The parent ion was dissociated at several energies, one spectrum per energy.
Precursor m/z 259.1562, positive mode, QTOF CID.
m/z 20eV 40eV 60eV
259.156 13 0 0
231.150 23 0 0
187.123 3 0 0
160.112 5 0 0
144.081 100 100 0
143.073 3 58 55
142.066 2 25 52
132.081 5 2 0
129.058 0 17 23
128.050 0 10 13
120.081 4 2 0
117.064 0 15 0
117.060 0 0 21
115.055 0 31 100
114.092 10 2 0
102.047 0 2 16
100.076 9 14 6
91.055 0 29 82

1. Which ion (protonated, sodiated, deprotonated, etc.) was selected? [M+H]+
2. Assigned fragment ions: 100.076 C5H10NO+; 91.055 C7H7+
3. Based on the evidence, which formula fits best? C14H18N4O
4. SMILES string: Cc1ccc(-n2cc(CN3CCOCC3)nn2)cc1
